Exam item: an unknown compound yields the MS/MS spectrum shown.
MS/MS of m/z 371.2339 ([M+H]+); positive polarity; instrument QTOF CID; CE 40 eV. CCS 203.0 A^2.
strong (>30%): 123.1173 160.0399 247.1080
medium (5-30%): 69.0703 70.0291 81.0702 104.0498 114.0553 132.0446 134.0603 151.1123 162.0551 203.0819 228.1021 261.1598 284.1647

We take [M+H]+, so the intact neutral weighs 371.2339 - 1.0073 = 370.2266 Da.
43 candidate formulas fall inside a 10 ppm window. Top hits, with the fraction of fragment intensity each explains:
C15H30N8OS +0.8 ppm, 96%
C22H30N2O3 +2.6 ppm, 100%
C17H31ClN6O +5.0 ppm, 93%
Looks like C22H30N2O3 is the answer: fragments fit, +2.6 ppm, RDBE 9.
Fragments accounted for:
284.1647 C18H22NO2+, loss of morpholine (C4H9NO)
247.1080 C13H15N2O3+, loss of C9H16
228.1021 C14H14NO2+, loss of C8H17NO
203.0819 C11H11N2O2+, loss of C11H20O
162.0551 C9H8NO2+, loss of C13H23NO
160.0399 C9H6NO2+, loss of C13H25NO
123.1173 C9H15+, loss of C13H16N2O3
Taken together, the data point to c1ccc(NC(=O)C2C(C=C(C)C)C2(C)C)c(C)c1C(=O)N1CCOCC1 (C22H30N2O3).
